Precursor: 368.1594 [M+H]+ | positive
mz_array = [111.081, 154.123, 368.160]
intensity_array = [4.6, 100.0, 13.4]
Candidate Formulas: C18H20F3N3O2 (+3.7 ppm), C8H24F3N9S2 (-7.3 ppm), C18H18FN7O (-9.7 ppm); 75 CHNOPSFCl formulas within 10 ppm
Formula: C18H20F3N3O2
Fragments: 154.123 C9H16NO+, 111.081 C7H11O+
Smiles: FC(F)(F)c1cccc(-c2noc(CN3CCC4(CCCOC4)C3)n2)c1
Instrument: Bruker timsTOF Pro 2
Collision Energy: 20 eV
